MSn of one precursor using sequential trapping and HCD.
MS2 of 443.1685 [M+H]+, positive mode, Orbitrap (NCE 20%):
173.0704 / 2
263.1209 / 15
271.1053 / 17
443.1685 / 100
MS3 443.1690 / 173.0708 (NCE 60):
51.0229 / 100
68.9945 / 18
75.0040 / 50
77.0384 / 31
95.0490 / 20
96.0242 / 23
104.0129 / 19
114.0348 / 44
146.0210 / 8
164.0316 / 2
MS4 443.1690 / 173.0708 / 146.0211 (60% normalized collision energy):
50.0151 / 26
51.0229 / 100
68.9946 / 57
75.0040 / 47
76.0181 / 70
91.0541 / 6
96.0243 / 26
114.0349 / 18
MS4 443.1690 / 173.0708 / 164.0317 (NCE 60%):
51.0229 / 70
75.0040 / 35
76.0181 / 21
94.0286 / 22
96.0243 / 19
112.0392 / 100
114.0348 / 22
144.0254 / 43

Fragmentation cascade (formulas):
C23H22F3N4O2+, minus C13H13F3N2O gives C10H9N2O+
Question: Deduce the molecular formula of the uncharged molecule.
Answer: C23H21F3N4O2
Question: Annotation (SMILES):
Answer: O=C(c1ccc(C(F)(F)F)nc1)N1CCC(Cn2nc(-c3ccccc3)ccc2=O)CC1
